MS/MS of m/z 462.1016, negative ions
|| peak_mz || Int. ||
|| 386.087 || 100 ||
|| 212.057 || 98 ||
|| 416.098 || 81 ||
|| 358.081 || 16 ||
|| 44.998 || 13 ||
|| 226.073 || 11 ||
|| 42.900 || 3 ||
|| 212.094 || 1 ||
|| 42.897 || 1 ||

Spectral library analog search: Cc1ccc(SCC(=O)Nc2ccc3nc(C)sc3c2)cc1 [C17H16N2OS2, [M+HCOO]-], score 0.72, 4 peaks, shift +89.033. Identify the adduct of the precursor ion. [M+HCOO]-. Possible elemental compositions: C15H18F6N3O2P (-1.6 ppm), C25H12FN5O (+1.9 ppm), C11H21ClF5N5O2S (+2.2 ppm), C19H14F3N5O3 (-3.5 ppm); 102 CHNOPSFCl formulas within 5 ppm. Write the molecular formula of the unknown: C19H14F3N5O3. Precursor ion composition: C20H15F3N5O5-. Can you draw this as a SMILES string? O=c1c2nnn(-c3ccccc3)c2ncn1CC(O)c1ccc(OC(F)(F)F)cc1. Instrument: Orbitrap ID-X. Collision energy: 15% (normalized).
